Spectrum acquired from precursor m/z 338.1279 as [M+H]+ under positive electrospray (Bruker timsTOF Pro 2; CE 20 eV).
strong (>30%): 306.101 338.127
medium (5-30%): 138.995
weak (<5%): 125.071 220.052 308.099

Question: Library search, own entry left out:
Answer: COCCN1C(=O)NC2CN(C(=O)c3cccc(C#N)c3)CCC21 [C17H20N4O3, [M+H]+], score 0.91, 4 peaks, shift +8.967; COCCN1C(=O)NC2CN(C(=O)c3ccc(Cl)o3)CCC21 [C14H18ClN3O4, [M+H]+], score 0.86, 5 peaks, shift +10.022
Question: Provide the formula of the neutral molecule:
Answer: C16H20ClN3O3
Question: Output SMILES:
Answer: COCCN1C(=O)NC2CN(C(=O)c3ccc(Cl)cc3)CCC21
